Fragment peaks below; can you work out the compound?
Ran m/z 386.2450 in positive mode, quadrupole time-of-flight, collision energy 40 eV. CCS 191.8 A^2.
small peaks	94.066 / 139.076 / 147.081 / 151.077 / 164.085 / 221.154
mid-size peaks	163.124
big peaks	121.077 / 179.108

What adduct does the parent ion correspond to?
[M+H]+
Formula, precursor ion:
C22H32N3O3+
Which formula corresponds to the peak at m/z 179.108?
C11H15O2+
Identify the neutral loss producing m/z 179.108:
C11H17N3O
Molecular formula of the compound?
C22H31N3O3
List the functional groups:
amide; methoxy; benzene ring; pyrazole
Compound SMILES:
COc1ccc(C(C)(C)C(=O)NC2CCCc3cnn(C(C)C)c32)cc1OC
